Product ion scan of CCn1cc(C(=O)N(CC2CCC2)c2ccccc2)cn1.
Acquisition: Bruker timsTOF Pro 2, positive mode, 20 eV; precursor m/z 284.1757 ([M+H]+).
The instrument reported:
(95.025, 3) C4H3N2O+; (97.077, 8) C5H9N2+; (123.056, 70) C6H7N2O+; (198.103, 9) C12H12N3+; (216.114, 100) C12H14N3O+; (284.177, 100) C17H22N3O+
